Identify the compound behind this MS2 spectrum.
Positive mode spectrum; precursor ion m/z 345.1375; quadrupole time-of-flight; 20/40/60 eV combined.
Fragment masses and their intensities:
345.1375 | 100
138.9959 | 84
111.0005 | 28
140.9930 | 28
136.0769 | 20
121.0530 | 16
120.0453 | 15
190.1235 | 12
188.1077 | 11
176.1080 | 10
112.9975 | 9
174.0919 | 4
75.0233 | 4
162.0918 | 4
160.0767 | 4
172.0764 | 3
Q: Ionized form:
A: [M+H]+
Q: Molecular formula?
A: C19H21ClN2O2
Q: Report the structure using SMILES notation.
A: COc1ccccc1N1CCC(CNC(=O)c2ccccc2Cl)C1
